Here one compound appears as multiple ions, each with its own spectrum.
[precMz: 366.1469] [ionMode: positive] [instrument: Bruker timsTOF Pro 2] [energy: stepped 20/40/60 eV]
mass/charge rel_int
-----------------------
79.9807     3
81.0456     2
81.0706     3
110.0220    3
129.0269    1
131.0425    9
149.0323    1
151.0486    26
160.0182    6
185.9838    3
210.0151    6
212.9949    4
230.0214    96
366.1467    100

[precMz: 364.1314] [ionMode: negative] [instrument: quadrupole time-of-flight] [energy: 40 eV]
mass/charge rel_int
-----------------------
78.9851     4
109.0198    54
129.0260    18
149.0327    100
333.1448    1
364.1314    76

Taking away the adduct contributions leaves 365.1396 from 366.1469 as [M+H]+; 365.1387 from 364.1314 as [M-H]-.
formula: C15H22F3N3O2S
fragments: from the [M-H]- precursor, 149.0327 C5H4F3N2-, 129.0260 C5H3F2N2-, 109.0198 C5H2FN2-
smiles: C1C2CCC(C)(C1NS(=O)(=O)c1cnn(CC(F)(F)F)c1)C2(C)C
name: 1-(2,2,2-trifluoroethyl)-N-{1,7,7-trimethylbicyclo[2.2.1]heptan-2-yl}-1H-pyrazole-4-sulfonamide
